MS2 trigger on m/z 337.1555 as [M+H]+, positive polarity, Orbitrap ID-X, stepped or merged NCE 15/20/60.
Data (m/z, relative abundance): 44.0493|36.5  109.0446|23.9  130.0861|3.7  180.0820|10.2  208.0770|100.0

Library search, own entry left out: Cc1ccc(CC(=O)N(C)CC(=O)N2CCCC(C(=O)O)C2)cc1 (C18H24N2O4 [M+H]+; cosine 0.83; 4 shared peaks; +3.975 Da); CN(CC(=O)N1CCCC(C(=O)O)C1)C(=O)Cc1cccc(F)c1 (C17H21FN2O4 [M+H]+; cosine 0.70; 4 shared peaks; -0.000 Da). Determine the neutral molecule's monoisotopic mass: 336.1485. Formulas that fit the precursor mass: C17H21FN2O4 (-0.9 ppm), C8H23F2N6O4P (-1.3 ppm), C11H22FN6O3P (+2.1 ppm), C18H25O4P (-2.4 ppm), C7H23Cl2FN10 (+4.2 ppm); 29 CHNOPSFCl formulas within 5 ppm. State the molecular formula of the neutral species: C17H21FN2O4. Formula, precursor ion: C17H22FN2O4+. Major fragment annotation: 208.0770 C11H11FNO2+, 180.0820 C10H11FNO+, 130.0861 C6H12NO2+, 109.0446 C7H6F+, 44.0493 C2H6N+. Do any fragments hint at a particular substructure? 109.0446 = fluorobenzyl. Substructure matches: carboxylic acid; amide; benzene ring; piperidine; aryl fluoride. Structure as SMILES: CN(CC(=O)N1CCCC(C(=O)O)C1)C(=O)Cc1ccccc1F.
